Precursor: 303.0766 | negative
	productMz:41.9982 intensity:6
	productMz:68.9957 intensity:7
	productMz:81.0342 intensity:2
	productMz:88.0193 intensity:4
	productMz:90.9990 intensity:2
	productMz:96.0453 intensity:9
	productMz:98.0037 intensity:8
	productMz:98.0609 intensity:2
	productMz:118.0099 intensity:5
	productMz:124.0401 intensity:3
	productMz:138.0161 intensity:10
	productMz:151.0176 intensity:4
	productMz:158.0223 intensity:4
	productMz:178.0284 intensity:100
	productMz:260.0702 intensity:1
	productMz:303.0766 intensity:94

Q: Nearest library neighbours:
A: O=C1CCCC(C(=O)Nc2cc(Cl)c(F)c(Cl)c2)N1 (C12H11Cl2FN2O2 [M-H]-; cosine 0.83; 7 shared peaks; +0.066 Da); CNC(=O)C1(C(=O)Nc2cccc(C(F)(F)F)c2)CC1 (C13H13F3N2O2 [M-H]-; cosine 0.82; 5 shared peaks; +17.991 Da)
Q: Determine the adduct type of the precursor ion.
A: [M-H]-
Q: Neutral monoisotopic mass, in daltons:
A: 304.0835
Q: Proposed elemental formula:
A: C13H12F4N2O2
Q: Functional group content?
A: amide, lactam, benzene ring, trifluoromethyl, aryl fluoride
Q: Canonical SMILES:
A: O=C1CCCC(C(=O)Nc2ccc(F)c(C(F)(F)F)c2)N1
Q: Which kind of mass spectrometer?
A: Orbitrap ID-X, MSn scans merged into one pseudo-MS2
Q: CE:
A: stepped or merged NCE 20/40/45/60
